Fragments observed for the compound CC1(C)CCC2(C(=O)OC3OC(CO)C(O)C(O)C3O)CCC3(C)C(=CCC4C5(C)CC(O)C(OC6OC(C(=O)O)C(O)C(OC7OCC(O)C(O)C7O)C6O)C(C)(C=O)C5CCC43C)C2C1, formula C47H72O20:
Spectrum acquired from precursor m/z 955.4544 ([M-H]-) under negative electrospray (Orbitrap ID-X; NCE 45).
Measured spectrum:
above 30% of base peak: 113.0237, 89.0237, 71.0131, 139.0028, 85.0288, 59.0132, 99.0080, 485.3273
